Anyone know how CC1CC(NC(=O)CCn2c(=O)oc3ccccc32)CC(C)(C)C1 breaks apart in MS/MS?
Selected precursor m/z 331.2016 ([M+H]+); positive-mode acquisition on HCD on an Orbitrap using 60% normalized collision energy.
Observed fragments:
+++ 30-100%: 148.039,69.069,55.018 | ++ 5-30%: 136.039,83.085,95.049,55.054,57.070
